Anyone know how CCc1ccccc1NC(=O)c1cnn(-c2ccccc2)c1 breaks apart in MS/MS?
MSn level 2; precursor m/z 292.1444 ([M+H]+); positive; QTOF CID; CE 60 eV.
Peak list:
Ion m/z | norm. int. | Annotation
----- | ----- | -----
77.0389 | 80 | C6H5+
89.0389 | 46 | C7H5+
102.0349 | 20 | C7H4N+
104.0501 | 25 | C7H6N+
115.0547 | 21 | 
116.0502 | 100 | C8H6N+
128.0504 | 12 | C9H6N+
129.0455 | 16 | 
142.0532 | 22 | C9H6N2+
143.0606 | 20 | C9H7N2+
144.0463 | 21 | 
171.0558 | 77 | C10H7N2O+
CCS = 173.1
